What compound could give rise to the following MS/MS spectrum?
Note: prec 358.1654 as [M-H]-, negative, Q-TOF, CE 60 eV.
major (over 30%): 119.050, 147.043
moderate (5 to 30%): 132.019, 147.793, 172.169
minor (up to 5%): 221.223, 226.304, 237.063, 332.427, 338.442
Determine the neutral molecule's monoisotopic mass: 359.1733. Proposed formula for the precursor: C20H24NO5-. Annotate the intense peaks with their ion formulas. 147.043 C9H7O2-; 132.019 C8H4O2-; 119.050 C8H7O-. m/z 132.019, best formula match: C8H4O2-. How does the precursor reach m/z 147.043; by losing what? C11H17NO3. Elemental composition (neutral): C20H25NO5. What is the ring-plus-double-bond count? 9. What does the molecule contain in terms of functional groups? carboxylic acid, amide, benzene ring, piperidine. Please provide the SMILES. O=C(O)CCC1CCCCN1C(=O)C1CC1c1ccc2c(c1)OCCO2.
